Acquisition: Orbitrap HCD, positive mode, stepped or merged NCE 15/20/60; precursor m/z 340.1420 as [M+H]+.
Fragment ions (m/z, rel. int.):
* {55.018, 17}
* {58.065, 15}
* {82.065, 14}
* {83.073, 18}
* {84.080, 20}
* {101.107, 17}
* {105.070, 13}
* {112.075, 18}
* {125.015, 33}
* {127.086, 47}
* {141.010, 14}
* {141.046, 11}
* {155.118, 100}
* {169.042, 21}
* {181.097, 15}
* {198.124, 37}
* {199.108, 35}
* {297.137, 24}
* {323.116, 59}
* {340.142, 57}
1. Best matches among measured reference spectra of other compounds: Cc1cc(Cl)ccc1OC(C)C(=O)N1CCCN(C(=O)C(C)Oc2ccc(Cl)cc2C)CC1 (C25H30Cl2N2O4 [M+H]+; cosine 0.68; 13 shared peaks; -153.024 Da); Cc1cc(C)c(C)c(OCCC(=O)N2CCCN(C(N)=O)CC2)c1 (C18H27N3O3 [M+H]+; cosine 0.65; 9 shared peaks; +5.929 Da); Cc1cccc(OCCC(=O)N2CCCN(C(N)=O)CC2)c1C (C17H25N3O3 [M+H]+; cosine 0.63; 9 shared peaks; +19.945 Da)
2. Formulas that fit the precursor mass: C16H22ClN3O3 (-0.7 ppm), C9H21F4N5O2S (-1.4 ppm), C9H22ClN9OS (-2.7 ppm); 22 CHNOPSFCl formulas within 5 ppm
3. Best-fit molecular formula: C16H22ClN3O3
4. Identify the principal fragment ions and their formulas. 323.116 C16H20ClN2O3+, 297.137 C15H22ClN2O2+, 199.108 C9H15N2O3+, 198.124 C9H16N3O2+, 169.042 C9H10ClO+, 155.118 C8H15N2O+, 127.086 C6H11N2O+, 125.015 C7H6Cl+
5. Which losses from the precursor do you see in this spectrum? H3N (ammonia) to 323.116, CHNO (isocyanic acid) to 297.137
6. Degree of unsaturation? 7
7. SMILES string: Cc1cc(Cl)ccc1OC(C)C(=O)N1CCCN(C(N)=O)CC1
